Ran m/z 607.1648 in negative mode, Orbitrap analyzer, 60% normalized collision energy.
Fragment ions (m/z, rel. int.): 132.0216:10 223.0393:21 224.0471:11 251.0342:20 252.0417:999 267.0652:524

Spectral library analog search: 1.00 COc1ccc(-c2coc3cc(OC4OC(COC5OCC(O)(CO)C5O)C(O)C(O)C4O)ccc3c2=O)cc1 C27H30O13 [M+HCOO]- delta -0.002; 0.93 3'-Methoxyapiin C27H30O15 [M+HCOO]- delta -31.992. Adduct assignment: [M+HCOO]-. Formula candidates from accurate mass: C23H38Cl2FO8P (+0.1 ppm), C15H32FN10O6PS2 (-0.6 ppm), C18H27ClN10O9 (+2.7 ppm), C24H33ClF2N4O3S2 (+2.7 ppm), C27H30O13 (-3.6 ppm); 347 CHNOPSFCl formulas within 5 ppm. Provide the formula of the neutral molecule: C27H30O13. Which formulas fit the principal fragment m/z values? 267.0652 C16H11O4-, 252.0417 C15H8O4-. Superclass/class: Isoflavonoid O-glycosides. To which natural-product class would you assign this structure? Shikimates and Phenylpropanoids / Isoflavonoids. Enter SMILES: c1cc(OC2OC(CO)C(O)C(O)C2OC2OCC(O)(CO)C2O)cc2occ(-c3ccc(OC)cc3)c(=O)c12. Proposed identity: Glycyroside.
